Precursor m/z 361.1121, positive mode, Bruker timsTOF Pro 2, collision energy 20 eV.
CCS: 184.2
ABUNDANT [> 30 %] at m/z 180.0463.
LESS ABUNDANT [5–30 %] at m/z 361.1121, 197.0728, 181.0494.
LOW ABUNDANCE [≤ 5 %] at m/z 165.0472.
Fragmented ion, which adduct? [M+H]+. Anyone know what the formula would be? C19H18ClFN2O2. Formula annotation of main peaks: 180.0463 C9H7FNO2+. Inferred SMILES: Fc1ccc(C(=O)NCC2(c3cccc(Cl)c3)CC2)cc1NC(C)=O.
